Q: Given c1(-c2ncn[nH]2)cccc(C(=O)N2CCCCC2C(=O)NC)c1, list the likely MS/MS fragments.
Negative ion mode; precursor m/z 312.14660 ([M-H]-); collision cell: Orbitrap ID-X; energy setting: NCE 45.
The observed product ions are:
143.04864:6 144.05637:100 167.08229:11 183.06696:8 201.07793:10 253.10962:70 255.12534:25 281.10443:19
